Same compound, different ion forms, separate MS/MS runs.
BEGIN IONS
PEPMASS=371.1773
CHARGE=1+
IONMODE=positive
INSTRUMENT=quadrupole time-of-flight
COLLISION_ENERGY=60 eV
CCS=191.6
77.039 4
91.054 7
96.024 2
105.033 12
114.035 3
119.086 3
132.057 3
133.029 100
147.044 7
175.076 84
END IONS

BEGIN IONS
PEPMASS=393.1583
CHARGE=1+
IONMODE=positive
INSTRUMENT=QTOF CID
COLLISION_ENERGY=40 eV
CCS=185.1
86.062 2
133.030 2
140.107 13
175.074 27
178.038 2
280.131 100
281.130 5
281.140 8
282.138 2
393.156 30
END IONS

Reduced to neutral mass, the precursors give 370.1700 from 371.1773 as [M+H]+; 370.1691 from 393.1583 as [M+Na]+.
{"formula": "C21H23FN2O3", "fragments": "from the [M+Na]+ precursor, 280.131 C16H19NNaO2+", "smiles": "CC1(C)COc2c(C(=O)N3CCC(Oc4ncccc4F)CC3)cccc21"}
